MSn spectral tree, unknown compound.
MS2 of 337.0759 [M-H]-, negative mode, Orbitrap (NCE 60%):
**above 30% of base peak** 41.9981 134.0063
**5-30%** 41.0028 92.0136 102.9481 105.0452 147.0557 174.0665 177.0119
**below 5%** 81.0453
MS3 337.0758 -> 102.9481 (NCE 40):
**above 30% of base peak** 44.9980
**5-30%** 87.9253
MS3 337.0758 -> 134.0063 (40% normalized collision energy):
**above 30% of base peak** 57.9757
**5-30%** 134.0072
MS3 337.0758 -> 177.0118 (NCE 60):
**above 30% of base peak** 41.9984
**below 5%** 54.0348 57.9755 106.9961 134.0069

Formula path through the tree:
C17H13N4O2S- -(C10H9N3O2)-> C7H4NS-
C17H13N4O2S- -(C9H8N2O)-> C8H5N2OS-
Q: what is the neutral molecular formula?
C17H14N4O2S
Structure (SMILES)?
Cn1nccc1-c1ccc(CNC(=O)c2ccc3ncsc3c2)o1
